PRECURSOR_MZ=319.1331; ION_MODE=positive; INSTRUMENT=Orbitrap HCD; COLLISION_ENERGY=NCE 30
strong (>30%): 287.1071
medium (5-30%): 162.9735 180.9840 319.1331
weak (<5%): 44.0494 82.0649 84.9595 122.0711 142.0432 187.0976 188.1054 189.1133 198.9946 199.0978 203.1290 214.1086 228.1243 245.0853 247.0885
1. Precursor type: [M+H]+
2. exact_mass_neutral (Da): 318.1263
3. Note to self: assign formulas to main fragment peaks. 287.1071 C13H15N6S+
4. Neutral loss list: CH4O (methanol) to 287.1071
5. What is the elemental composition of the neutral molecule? C14H18N6OS
6. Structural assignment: n1ccnc(N2CC3CN(c4nc(COC)ns4)CC3C2)c1
